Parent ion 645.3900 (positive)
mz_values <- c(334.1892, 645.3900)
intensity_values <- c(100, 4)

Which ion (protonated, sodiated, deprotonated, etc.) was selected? [2M+Na]+
Exact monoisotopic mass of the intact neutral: 311.1998
Suggest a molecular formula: C19H25N3O
Double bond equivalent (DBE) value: 9
Instrument: Bruker timsTOF Pro 2
Energy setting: 20 eV
CCS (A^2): 268.1
